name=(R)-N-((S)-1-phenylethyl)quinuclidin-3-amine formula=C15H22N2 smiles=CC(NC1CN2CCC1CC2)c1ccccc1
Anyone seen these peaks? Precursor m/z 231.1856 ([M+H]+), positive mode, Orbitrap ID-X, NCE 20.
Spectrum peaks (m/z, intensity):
105.069 = 184
110.096 = 31
127.123 = 372
231.186 = 1000
